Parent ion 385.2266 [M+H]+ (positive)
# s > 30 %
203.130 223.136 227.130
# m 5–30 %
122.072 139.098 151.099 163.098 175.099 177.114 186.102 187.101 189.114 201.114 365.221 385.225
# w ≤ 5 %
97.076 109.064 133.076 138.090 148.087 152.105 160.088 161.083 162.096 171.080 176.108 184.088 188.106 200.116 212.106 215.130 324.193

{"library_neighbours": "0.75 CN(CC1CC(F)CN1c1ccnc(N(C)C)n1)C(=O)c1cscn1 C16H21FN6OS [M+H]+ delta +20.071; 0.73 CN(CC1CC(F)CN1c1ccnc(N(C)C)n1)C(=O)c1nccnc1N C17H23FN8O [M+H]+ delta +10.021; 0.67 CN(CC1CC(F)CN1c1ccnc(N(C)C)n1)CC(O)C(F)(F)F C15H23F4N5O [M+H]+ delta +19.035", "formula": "C19H25FN8", "fragments": "227.130 C13H15N4+, 223.136 C11H16FN4+, 203.130 C11H15N4+", "smiles": "Cc1nnc(N(C)CC2CC(F)CN2c2ccnc(N(C)C)n2)c(C#N)c1C", "instrument": "Bruker timsTOF Pro 2", "collision_energy": "40 eV", "ccs": "195.8"}
